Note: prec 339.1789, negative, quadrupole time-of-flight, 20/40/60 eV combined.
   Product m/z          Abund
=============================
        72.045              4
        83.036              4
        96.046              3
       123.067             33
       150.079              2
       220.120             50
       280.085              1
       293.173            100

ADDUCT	[M+HCOO]-
CANDIDATE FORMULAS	C13H22N6O2 (+0.9 ppm), C10H23FN6O3 (-3.0 ppm), C18H24F2O (+4.0 ppm), C11H27N4O3P (-4.7 ppm); 16 CHNOPSFCl formulas within 10 ppm
FORMULA	C13H22N6O2
NEUTRAL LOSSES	CH2O2 (formic acid from the adduct) to 293.173
RDBE	6
SMILES	O=C(CC1(O)CCCN(Cc2nnnn2C2CC2)C1)NC
NAME	2-{1-[(1-cyclopropyl-1H-1,2,3,4-tetrazol-5-yl)methyl]-3-hydroxypiperidin-3-yl}-N-methylacetamide
